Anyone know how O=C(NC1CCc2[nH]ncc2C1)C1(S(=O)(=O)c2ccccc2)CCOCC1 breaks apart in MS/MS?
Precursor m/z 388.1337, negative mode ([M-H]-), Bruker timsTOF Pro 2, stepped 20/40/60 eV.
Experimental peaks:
# INTENSE (over 30%)
141.002 [C6H5O2S-]; 212.119 [C13H14N3-]; 225.060 [C11H13O3S-]
# MODERATE (5 to 30%)
118.066; 149.027 [C5H9O3S-]; 162.067 [C8H8N3O-]; 324.173
# FAINT (up to 5%)
77.040 [C6H5-]; 92.051 [C6H6N-]; 388.135 [C19H22N3O4S-]
